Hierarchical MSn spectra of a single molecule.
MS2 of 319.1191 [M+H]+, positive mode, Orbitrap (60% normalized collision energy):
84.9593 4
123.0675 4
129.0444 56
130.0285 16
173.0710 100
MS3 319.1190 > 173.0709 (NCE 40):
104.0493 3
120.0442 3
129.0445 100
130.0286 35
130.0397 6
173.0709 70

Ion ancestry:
C18H15N4O2+ -(C8H6N2O)-> C10H9N2O+
1. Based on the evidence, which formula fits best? C18H14N4O2
2. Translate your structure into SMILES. O=c1c2ccccc2ncn1CCn1cnc2ccccc2c1=O
